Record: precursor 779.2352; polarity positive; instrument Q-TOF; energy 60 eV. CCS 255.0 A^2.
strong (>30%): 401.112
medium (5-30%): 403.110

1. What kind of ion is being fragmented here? [2M+Na]+
2. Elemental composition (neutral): C16H21F3N2O3S
